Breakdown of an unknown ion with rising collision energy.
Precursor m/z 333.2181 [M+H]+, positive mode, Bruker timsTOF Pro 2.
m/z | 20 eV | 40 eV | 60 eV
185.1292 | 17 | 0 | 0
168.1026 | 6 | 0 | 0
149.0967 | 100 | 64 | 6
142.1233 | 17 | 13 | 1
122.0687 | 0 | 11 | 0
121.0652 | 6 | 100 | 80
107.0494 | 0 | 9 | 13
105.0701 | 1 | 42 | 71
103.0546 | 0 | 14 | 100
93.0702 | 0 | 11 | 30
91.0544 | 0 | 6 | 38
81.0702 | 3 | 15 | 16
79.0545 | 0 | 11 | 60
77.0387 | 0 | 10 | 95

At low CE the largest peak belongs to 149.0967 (C10H13O+); by high CE, 103.0546 (C8H7+) is largest.
Formula: C19H28N2O3
Smiles: CCOc1ccccc1C(C)NC(=O)N1CCOCC2(CCC2)C1
